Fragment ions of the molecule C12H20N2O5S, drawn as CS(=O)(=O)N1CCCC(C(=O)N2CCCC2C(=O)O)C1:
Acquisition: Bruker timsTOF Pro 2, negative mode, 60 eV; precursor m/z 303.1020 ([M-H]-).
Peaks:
Small: [63.9635 [O2S-]]
Medium: [78.9864 [CH3O2S-] 93.9974 [CH4NO2S-] 110.0623 [C6H8NO-] 120.0124 [C3H6NO2S-] 123.0826 [C8H11O-]]
Large: [78.9730 [HNO2S-] 114.0551 [C5H8NO2-]]
CCS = 167.0
